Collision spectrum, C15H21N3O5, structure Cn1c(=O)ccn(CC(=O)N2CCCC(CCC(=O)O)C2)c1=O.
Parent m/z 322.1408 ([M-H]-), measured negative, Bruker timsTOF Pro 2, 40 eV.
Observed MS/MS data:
- big peaks (30-100%): 156.103
- mid-size peaks (5-30%): 108.008, 125.036, 221.129
- small peaks (0-5%): 221.134, 221.155, 222.137
CCS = 187.6
